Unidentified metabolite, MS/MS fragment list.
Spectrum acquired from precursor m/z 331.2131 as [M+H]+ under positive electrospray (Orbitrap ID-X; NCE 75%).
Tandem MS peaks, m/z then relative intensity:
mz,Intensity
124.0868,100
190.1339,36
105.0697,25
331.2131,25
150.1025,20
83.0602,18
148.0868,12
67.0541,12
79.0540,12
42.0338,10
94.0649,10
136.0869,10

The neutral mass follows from [M+H]+ as 331.2131 - 1.0073 = 330.2058 Da.
Of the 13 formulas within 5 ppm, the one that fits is C18H26N4O2 (+0.7 ppm, RDBE 8).
What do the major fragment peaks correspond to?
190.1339 C11H16N3+, loss of C7H11NO2
150.1025 C8H12N3+, loss of C10H15NO2
148.0868 C8H10N3+, loss of C10H17NO2
124.0868 C6H10N3+, loss of C12H17NO2
105.0697 C8H9+, loss of C10H18N4O2
94.0649 C6H8N+, loss of C12H19N3O2
79.0540 C6H7+, loss of C12H20N4O2
67.0541 C5H7+, loss of C13H20N4O2
42.0338 C2H4N+, loss of C16H23N3O2
The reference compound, Cc1cc(N2C3CCC2CC2(C3)CN(C)C(=O)C(C)O2)nc(C)n1, has the formula C18H26N4O2.
